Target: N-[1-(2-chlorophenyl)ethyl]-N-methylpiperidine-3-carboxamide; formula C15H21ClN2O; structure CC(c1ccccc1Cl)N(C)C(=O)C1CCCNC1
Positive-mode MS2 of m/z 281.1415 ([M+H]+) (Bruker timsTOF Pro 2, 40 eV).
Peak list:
intense: m/z 84.0814	103.0548	139.0316
moderate: m/z 112.0766	114.0920
faint: m/z 77.0394	125.1079	143.1190
